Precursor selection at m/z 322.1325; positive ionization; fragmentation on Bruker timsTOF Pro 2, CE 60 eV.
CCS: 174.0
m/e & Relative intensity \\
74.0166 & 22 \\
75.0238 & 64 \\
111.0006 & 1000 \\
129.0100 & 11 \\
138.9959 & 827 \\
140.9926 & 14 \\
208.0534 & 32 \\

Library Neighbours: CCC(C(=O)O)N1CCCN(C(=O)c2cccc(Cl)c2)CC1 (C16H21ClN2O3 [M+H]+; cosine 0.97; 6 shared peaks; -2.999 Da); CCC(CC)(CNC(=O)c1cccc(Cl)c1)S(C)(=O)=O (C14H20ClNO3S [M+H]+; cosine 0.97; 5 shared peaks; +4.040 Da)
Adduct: [M+H]+
Formula: C16H20ClN3O2
Smiles: CC1(C(=O)N2CCN(C(=O)c3cccc(Cl)c3)CC2)CNC1
